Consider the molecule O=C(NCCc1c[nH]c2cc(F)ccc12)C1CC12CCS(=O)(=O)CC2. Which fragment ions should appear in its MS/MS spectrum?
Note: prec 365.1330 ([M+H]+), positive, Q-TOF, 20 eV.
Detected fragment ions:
# MID-SIZE PEAKS
93.071, 159.048, 179.099, 187.043, 204.070, 348.107
# BIG PEAKS
162.072, 365.134
